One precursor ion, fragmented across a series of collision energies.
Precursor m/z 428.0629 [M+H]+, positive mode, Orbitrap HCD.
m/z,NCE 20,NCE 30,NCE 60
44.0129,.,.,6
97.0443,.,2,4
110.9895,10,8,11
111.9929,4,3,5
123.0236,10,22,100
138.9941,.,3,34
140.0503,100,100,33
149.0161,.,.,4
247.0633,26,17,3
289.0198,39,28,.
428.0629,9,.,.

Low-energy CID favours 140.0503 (C7H7FNO+), whereas high-energy CID favours 123.0236 (C7H4FO+).
1. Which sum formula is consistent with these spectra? C21H15ClFN3O2S
2. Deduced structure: O=C(Nc1ccc(NC(=S)NC(=O)c2ccccc2F)cc1)c1cccc(Cl)c1
